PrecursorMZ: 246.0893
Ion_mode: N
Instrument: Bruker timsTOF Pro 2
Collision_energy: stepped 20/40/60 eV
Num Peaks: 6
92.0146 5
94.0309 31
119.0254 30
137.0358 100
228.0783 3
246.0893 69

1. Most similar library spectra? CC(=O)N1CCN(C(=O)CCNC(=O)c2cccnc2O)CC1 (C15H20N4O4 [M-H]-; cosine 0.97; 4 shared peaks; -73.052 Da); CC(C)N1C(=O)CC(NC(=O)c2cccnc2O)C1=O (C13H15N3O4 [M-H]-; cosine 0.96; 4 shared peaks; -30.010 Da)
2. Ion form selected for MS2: [M-H]-
3. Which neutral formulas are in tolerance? C10H18NO4P (-3.1 ppm), C12H13N3O3 (+3.6 ppm), C10H10FN7 (-6.5 ppm), C7H13F4N3O2 (+8.9 ppm); 13 CHNOPSFCl formulas within 10 ppm
4. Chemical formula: C12H13N3O3
5. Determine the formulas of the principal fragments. 137.0358 C6H5N2O2-; 119.0254 C6H3N2O-; 94.0309 C5H4NO-
6. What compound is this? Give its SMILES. Cc1noc(C)c1CNC(=O)c1cccnc1O
